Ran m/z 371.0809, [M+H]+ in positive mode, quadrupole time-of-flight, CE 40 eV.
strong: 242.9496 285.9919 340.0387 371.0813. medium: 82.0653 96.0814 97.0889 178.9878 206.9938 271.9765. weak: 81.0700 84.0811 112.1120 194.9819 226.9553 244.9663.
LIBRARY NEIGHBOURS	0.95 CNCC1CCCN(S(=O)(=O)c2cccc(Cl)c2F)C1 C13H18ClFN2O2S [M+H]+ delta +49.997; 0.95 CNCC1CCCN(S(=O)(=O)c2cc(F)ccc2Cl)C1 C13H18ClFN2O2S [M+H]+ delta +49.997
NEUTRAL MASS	370.0730
FORMULA	C14H18ClF3N2O2S
FRAGMENTS	340.0387 C13H14ClF3NO2S+, 285.9919 C9H8ClF3NO2S+, 242.9496 C7H3ClF3O2S+
DIAGNOSTIC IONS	84.0811 = tetrahydropyridinium (piperidine type)
RDBE	5
SMILES	C1CCN(S(=O)(=O)c2ccc(C(F)(F)F)cc2Cl)CC1CNC
